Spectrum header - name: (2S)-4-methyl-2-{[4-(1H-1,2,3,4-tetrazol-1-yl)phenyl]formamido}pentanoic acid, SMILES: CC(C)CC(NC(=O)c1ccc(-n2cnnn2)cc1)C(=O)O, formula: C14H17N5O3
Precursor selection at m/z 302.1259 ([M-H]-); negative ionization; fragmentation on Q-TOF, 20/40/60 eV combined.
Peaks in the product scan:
m/z	Rel. Int.	Annotation
116.0385	23
117.0462	100
130.0873	7	C6H12NO2-
142.0416	10
145.0515	6	C7H5N4-
160.0517	10
172.0515	18
186.0674	21
203.1197	6
230.1306	60
258.1365	31	C13H16N5O-
302.1271	21	C14H16N5O3-
CCS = 178.6
